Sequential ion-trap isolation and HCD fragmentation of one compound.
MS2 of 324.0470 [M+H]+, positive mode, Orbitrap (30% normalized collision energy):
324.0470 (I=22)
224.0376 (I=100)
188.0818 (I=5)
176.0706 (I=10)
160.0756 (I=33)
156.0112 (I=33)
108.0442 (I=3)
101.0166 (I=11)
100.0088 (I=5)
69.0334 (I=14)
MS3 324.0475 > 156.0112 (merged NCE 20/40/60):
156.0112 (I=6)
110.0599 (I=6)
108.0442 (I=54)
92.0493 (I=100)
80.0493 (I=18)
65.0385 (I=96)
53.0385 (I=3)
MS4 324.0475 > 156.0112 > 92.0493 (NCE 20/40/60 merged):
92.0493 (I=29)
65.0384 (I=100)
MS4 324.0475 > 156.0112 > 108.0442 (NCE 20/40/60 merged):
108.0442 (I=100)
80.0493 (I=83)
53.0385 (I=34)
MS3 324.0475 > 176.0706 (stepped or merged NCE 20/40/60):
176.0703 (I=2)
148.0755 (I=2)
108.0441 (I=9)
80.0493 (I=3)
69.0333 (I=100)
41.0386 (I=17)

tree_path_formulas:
C13H14N3O3S2+ -(C7H8N2OS)-> C6H6NO2S+ -(O2S)-> C6H6N+
C13H14N3O3S2+ -(C7H8N2OS)-> C6H6NO2S+ -(OS)-> C6H6NO+
{"formula": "C13H13N3O3S2", "smiles": "O=C(Nc1ccc(S(=O)(=O)Nc2nccs2)cc1)C1CC1"}
